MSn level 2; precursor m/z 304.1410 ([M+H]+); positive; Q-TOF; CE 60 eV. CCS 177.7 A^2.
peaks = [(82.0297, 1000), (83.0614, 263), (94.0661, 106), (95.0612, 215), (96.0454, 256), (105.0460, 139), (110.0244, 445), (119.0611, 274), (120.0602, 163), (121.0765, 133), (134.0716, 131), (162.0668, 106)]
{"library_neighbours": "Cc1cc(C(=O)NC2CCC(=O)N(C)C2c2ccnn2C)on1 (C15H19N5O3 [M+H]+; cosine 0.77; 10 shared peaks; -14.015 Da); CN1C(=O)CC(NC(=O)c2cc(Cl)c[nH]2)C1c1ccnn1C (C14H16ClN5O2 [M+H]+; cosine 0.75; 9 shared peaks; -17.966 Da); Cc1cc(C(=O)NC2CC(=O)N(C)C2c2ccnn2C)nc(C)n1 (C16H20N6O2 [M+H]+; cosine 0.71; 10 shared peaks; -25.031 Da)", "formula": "C14H17N5O3", "fragments": "119.0611 C7H7N2+, 110.0244 C5H4NO2+, 96.0454 C5H6NO+, 83.0614 C4H7N2+, 82.0297 C4H4NO+", "name": "3-methyl-N-[(2R,3R)-1-methyl-2-(1-methyl-1H-pyrazol-5-yl)-5-oxopyrrolidin-3-yl]-1,2-oxazole-5-carboxamide", "smiles": "Cc1cc(C(=O)NC2CC(=O)N(C)C2c2ccnn2C)on1"}
